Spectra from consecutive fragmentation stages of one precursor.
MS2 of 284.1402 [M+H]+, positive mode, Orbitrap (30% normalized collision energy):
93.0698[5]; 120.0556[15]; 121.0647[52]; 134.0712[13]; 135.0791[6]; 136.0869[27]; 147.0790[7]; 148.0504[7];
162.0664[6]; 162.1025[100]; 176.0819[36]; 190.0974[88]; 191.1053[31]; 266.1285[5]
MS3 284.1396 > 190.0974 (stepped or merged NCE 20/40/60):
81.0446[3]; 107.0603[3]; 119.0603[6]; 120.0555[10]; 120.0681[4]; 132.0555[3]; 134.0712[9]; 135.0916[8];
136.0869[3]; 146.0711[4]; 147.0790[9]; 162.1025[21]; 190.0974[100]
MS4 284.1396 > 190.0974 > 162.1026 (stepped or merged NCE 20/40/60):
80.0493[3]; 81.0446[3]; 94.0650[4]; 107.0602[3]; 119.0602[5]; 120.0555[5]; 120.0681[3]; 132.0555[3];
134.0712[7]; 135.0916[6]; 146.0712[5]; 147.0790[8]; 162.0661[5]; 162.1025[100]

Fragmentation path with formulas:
C16H18N3O2+ -(C6H6O)-> C10H12N3O+ -(CO)-> C9H12N3+
{"formula": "C16H17N3O2", "smiles": "CC(Oc1ccccc1)C(=O)Nc1nccnc1C1CC1"}
